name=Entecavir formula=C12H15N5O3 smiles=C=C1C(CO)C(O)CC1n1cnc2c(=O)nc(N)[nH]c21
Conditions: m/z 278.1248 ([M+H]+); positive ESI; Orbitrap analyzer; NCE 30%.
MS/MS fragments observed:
| m/z | rel. int. | ion |
|---|---|---|
| 81.070 | 13 | C6H9+ |
| 152.057 | 100 | C5H6N5O+ |
